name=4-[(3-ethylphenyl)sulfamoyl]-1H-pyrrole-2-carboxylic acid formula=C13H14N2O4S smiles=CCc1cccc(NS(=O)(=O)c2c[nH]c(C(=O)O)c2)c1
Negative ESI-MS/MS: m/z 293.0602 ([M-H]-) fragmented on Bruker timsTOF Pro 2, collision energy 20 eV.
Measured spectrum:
m/z 66.036/4;81.022/3;119.074/12;120.082/3;128.989/25;183.035/23;185.109/19;249.070/100;293.060/39
CCS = 162.0
